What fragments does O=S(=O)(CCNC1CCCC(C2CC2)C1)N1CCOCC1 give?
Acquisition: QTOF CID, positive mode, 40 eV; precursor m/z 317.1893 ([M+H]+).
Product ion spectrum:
mz,intensity,formula
67.0544,13,C5H7+
70.0651,5,C4H8N+
77.0386,2,C6H5+
79.0544,18,C6H7+
81.0701,100,C6H9+
87.0674,3,C4H9NO+
88.0759,40,C4H10NO+
95.0860,6,C7H11+
108.0112,5,C2H6NO2S+
123.1175,14,C9H15+
152.1442,10,C10H18N+
166.0545,4,C5H12NO3S+
195.0791,2,C6H15N2O3S+
Collision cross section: 180.0
